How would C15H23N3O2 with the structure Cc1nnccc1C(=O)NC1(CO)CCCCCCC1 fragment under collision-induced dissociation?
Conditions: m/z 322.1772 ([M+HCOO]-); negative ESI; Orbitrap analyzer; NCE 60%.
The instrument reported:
93.0452;100 (C5H5N2-) / 65.0390;3 (C5H5-) / 44.9977;10 / 41.9980;29 (CNO-)
